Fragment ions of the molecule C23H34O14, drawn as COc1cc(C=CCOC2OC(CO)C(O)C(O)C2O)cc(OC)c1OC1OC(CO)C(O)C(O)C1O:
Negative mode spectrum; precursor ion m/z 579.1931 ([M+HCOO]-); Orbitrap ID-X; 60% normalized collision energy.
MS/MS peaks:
strong (>30%): 59.013 71.014
medium (5-30%): 44.998 85.029 89.024 101.024 113.024 119.035
